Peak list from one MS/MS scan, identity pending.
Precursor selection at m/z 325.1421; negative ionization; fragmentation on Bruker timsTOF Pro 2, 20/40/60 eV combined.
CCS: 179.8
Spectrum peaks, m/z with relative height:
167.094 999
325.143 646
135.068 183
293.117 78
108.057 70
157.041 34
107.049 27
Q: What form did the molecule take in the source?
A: [M-H]-
Q: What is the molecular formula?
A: C16H18N6O2
Q: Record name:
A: 2-(2H-indazol-2-yl)-1-[(3S,4S)-3-methoxy-4-(1H-1,2,3-triazol-4-yl)pyrrolidin-1-yl]ethan-1-one
Q: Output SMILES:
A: COC1CN(C(=O)Cn2cc3ccccc3n2)CC1c1c[nH]nn1
